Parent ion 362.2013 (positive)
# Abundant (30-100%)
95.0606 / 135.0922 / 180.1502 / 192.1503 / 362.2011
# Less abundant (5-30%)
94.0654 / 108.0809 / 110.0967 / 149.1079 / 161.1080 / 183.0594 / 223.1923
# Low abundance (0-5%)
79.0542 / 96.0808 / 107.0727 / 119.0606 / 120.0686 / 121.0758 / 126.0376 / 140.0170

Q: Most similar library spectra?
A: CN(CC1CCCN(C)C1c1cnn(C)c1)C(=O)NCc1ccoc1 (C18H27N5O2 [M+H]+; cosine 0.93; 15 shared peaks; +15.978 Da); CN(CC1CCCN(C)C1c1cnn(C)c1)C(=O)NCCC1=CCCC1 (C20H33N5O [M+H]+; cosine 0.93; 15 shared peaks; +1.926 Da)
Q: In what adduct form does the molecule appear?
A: [M+H]+
Q: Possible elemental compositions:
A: C18H27N5OS (+1.1 ppm), C14H27N5O6 (-5.8 ppm), C10H28FN7O4S (+9.1 ppm); 38 CHNOPSFCl formulas within 10 ppm
Q: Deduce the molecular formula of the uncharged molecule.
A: C18H27N5OS
Q: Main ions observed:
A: 223.1923 C12H23N4+, 192.1503 C11H18N3+, 180.1502 C10H18N3+, 135.0922 C8H11N2+, 95.0606 C5H7N2+
Q: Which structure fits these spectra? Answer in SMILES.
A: Cc1cscc1NC(=O)N(C)CC1CCCN(C)C1c1cnn(C)c1
Q: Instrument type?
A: Bruker timsTOF Pro 2
Q: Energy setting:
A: stepped 20/40/60 eV
Q: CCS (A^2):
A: 188.9
